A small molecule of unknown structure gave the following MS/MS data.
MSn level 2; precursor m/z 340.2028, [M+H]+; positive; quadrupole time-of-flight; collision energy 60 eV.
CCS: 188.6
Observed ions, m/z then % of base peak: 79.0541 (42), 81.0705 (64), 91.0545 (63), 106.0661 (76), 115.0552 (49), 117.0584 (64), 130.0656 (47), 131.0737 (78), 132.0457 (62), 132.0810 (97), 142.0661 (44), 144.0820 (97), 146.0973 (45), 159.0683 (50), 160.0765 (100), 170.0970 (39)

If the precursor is [M+H]+, then M = 340.2028 - 1.0073 = 339.1955 Da.
formula_candidates=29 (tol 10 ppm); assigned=C20H25N3O2; error=+2.5 ppm; rdbe=10
Formulas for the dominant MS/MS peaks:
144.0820 C10H10N+, loss of C10H16N2O2
117.0584 C8H7N+, loss of C12H19N2O2
106.0661 C7H8N+, loss of C13H18N2O2
91.0545 C7H7+, loss of C13H19N3O2; benzyl/tropylium
81.0705 C6H9+, loss of C14H17N3O2
We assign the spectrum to 1-(2-methylpropyl)-N-{3-[(2-oxo-1,2-dihydropyrimidin-1-yl)methyl]phenyl}cyclobutane-1-carboxamide, formula C20H25N3O2, SMILES CC(C)CC1(C(=O)Nc2cccc(Cn3cccnc3=O)c2)CCC1.
